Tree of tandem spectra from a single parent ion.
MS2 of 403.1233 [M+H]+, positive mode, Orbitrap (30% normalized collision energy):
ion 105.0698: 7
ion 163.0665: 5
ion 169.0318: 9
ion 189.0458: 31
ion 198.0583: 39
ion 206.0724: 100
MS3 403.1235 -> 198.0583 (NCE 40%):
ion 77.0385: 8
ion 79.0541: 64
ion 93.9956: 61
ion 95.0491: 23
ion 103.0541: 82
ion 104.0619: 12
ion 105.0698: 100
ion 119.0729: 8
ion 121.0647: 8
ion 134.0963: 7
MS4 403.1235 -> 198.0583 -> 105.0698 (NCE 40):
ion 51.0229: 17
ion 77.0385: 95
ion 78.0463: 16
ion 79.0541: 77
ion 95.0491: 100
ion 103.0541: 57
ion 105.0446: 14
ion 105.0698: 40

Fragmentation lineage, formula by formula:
C19H20FN4O3S+ -(C10H8FN3O)-> C9H12NO2S+ -(CH3NO2S)-> C8H9+
Formula: C19H19FN4O3S
Structure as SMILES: CNS(=O)(=O)c1cccc(C(C)NC(=O)c2cn[nH]c2-c2ccccc2F)c1
